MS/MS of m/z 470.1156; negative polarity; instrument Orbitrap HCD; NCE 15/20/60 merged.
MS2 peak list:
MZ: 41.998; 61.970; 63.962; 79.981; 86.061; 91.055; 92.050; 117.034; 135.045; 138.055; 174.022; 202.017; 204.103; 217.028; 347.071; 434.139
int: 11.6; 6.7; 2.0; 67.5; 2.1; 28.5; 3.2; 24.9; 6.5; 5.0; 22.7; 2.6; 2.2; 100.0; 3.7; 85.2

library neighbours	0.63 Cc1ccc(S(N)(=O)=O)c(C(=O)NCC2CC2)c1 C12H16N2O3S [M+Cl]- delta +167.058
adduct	[M+Cl]-
neutral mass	435.1464
candidate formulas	C20H25N3O6S (-0.5 ppm), C21H18FN7O3 (+1.6 ppm), C28H21NO4 (-2.0 ppm), C18H22ClF4N5O (+3.0 ppm); 96 CHNOPSFCl formulas within 5 ppm
formula	C20H25N3O6S
neutral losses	ClH (hydrogen chloride) to 434.139
diagnostic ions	41.998 = cyanate
rdbe	10
groups	amide; sulfonamide; benzene ring; morpholine; furan
smiles	c1cccc(C(CNC(=O)c2c(C)oc(C)c2S(N)(=O)=O)C(=O)N2CCOCC2)c1
